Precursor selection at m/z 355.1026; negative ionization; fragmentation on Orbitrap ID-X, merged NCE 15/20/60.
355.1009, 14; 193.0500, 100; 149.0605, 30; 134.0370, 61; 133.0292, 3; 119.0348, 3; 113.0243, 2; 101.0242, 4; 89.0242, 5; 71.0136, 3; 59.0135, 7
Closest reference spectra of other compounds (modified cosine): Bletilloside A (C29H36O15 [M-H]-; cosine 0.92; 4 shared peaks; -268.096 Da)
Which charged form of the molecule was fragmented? [M-H]-
Elemental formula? C16H20O9
What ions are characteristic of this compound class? 59.0135 = acetate or sugar cross-ring ion
Molecule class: Organooxygen compounds / Carbohydrates and carbohydrate conjugates
SMILES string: COc1ccc(C=CC(=O)O)c(OC2OC(CO)C(O)C(O)C2O)c1
Known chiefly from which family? Asteraceae
